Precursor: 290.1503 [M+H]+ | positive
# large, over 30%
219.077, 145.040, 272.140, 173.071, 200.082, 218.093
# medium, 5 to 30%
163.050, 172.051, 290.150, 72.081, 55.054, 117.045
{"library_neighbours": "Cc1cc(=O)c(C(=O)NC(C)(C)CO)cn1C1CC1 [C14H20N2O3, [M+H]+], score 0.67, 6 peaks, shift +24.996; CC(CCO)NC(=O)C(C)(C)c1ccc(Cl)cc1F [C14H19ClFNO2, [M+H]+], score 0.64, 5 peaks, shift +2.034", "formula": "C15H19N3O3", "smiles": "CCn1nc(C(=O)NC(C)(C)CO)c(=O)c2ccccc21", "instrument": "Orbitrap ID-X", "collision_energy": "NCE 20/30/60 merged"}
